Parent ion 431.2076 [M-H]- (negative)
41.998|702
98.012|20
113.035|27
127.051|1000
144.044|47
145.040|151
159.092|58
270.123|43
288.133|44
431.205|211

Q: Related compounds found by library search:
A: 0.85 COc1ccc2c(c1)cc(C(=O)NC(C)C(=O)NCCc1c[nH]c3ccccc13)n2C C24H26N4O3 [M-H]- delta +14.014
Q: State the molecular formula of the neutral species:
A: C25H28N4O3
Q: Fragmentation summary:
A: 288.133 C15H18N3O3-; 270.123 C15H16N3O2-; 159.092 C10H11N2-; 127.051 C5H7N2O2-; 41.998 CNO-
Q: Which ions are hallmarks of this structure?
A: 41.998 = cyanate
Q: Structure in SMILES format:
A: CCC(NC(=O)c1cc2cc(OC)ccc2n1C)C(=O)NCCc1c[nH]c2ccccc12
Q: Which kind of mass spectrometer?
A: Orbitrap ID-X, MSn scans merged into one pseudo-MS2
Q: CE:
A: NCE 20/30/40/60 merged
